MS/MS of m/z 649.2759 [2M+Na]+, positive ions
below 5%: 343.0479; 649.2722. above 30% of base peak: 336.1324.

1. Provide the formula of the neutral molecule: C17H19N3O3
2. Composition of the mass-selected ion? C34H38N6NaO6+
3. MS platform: Bruker timsTOF Pro 2
4. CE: 20 eV
5. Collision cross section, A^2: 243.6
